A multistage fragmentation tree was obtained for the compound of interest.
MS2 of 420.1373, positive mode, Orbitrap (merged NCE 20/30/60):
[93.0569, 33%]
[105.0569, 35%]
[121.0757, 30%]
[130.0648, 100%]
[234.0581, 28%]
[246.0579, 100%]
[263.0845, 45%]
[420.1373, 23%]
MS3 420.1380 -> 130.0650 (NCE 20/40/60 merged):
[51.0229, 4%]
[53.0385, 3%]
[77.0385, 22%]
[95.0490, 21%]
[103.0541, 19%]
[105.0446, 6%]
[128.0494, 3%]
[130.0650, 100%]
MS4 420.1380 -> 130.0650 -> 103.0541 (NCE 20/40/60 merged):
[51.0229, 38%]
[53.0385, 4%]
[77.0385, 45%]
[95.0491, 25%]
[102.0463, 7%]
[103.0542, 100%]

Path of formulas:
C23H22N3O3S+ -(C14H14N2O3S)-> C9H8N+ -(CHN)-> C8H7+
1. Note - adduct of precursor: [M+H]+
2. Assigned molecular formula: C23H21N3O3S
3. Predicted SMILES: O=C(Cc1c[nH]c2ccccc12)NCC(c1cccnc1)S(=O)(=O)c1ccccc1
